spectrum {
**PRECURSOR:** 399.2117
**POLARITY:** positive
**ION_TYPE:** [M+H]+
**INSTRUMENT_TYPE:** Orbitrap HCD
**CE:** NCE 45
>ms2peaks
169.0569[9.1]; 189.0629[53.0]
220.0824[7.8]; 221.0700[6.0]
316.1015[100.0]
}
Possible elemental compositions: C13H31FN8OS2 (-0.5 ppm), C18H25F3N6O (+0.6 ppm), C19H30N2O7 (-2.2 ppm), C15H26F4N6O2 (-2.3 ppm), C18H36FO4PS (-2.9 ppm); 38 CHNOPSFCl formulas within 5 ppm. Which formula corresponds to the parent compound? C18H25F3N6O. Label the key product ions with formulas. 189.0629 C8H8F3N2+, 169.0569 C8H7F2N2+. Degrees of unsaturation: 8. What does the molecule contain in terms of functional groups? amide, pyrazole, trifluoromethyl. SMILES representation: CCCN(CCC)C(=O)c1cc2n(n1)C(C(F)(F)F)CC(c1cnn(C)c1)N2.
